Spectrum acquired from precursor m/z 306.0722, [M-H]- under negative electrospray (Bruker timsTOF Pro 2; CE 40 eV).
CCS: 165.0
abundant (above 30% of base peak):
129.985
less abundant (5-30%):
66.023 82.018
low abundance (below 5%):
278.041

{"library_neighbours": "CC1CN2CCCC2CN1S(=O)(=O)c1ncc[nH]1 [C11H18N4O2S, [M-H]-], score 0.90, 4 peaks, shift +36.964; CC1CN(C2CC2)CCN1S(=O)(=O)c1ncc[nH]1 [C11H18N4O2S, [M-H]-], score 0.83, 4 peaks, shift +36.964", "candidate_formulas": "C8H14ClN7O4 (-0.3 ppm), C6H16ClF2N7OS (+0.4 ppm), C14H14FN3O2S (+1.3 ppm), C6H13ClF3N7O2 (+7.6 ppm), C14H11F2N3O3 (+8.6 ppm); 52 CHNOPSFCl formulas within 10 ppm", "formula": "C14H14FN3O2S", "smiles": "O=S(=O)(c1cn[nH]c1)N1CC2(CCC2)c2c(F)cccc21"}
